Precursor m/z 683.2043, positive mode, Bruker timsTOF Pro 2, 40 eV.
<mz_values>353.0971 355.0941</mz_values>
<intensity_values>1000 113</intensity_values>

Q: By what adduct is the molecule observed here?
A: [2M+Na]+
Q: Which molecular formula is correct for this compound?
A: C14H22N2O3S2
Q: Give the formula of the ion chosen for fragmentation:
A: C28H44N4NaO6S4+
